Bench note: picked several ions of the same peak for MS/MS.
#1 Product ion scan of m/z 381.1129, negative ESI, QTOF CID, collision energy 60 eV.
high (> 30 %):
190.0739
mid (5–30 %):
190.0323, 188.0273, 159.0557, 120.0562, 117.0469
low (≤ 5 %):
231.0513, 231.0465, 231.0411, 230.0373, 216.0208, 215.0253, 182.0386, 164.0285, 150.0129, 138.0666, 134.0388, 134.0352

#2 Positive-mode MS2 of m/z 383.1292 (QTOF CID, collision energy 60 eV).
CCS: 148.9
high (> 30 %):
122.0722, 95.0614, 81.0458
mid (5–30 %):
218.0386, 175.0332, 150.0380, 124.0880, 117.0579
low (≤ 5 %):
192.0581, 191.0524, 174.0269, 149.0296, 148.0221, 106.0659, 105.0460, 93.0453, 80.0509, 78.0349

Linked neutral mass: 382.1202 from 381.1129 as [M-H]-, 382.1219 from 383.1292 as [M+H]+
- What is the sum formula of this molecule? C18H18N6O2S
- Top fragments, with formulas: from the [M+H]+ precursor, 218.0386 C10H8N3OS+, 175.0332 C9H7N2S+, 122.0722 C6H8N3+, 117.0579 C8H7N+, 95.0614 C5H7N2+
- Can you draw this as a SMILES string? CNc1nc(C)cc(C(=O)Nc2nc(-c3ccc(NC(C)=O)cc3)cs2)n1
